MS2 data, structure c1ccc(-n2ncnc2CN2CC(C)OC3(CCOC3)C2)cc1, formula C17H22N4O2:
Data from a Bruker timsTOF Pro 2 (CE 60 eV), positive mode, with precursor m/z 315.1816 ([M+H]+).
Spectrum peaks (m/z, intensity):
strong (>30%): 86.0971 [C5H12N+] 84.0815 [C5H10N+]
medium (5-30%): 170.1183 [C9H16NO2+] 140.1075 [C8H14NO+] 114.0918 [C6H12NO+] 96.0808 [C6H10N+] 72.0812 [C4H10N+] 70.0660 [C4H8N+]
weak (<5%): 146.0721 [C8H8N3+] 131.0610 104.0500 [C7H6N+] 100.0761 [C5H10NO+] 82.0660 [C5H8N+] 81.0577 [C5H7N+]
Ion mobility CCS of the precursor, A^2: 178.3
